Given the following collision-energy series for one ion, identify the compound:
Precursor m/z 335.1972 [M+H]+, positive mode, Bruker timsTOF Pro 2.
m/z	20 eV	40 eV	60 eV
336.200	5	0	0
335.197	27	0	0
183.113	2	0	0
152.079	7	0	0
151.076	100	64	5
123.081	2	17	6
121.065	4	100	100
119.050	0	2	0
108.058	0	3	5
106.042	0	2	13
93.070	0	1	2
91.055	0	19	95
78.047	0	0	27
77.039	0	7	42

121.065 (C8H9O+) becomes the base peak at high energy, while 151.076 (C9H11O2+) holds that role at low energy.
Chemical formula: C18H26N2O4
In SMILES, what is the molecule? N1(C(=O)C2CCCO2)CCN(Cc2cc(OC)ccc2OC)CC1
